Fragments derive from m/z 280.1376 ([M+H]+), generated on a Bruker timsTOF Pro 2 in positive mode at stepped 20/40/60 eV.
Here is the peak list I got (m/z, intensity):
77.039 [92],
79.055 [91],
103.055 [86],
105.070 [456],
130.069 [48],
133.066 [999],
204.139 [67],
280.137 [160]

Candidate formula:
C15H21NO2S
What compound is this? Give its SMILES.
Cc1cccc(C(=O)N2CCS(=O)C(C)(C)C2)c1C
